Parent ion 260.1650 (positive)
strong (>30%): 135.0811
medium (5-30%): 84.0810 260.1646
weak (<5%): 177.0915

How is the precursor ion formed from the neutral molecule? [M+H-H2O]+
Enter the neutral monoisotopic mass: 277.1678
Candidate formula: C16H23NO3
Can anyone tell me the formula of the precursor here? C16H22NO2+
Key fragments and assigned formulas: 177.0915 C11H13O2+; 135.0811 C9H11O+; 84.0810 C5H10N+
Connectivity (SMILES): COc1ccccc1C(C)CC(=O)NC1CC(C)(O)C1
MS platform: Bruker timsTOF Pro 2
Energy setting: 20 eV
CCS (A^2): 157.4
